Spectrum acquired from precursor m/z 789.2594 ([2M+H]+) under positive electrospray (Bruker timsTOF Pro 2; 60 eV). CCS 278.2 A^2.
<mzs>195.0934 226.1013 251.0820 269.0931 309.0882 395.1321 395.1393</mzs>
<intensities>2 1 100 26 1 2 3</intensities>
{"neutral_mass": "394.1277", "formula": "C20H18N4O5", "smiles": "Cc1ccc(-c2nn(-c3ccccc3)cc2C(=O)OCC(=O)N2CCNC2=O)o1", "name": "2-oxo-2-(2-oxoimidazolidin-1-yl)ethyl 3-(5-methylfuran-2-yl)-1-phenyl-1H-pyrazole-4-carboxylate"}
